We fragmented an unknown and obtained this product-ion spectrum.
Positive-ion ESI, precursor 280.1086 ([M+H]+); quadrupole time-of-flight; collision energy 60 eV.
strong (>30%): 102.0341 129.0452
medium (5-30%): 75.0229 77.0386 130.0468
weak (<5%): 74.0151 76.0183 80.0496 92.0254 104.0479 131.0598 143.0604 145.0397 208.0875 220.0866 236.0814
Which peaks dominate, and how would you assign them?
129.0452 C8H5N2+; 102.0341 C7H4N+; 77.0386 C6H5+; 76.0183 C5H2N+; 75.0229 C6H3+; 74.0151 C6H2+
Fragment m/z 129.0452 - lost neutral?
C8H9NO2
Empirical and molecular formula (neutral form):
C16H13N3O2
RDB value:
12
Which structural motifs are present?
amide; methoxy; benzene ring
Predicted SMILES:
COc1ccccc1NC(=O)c1cnc2ccccc2n1
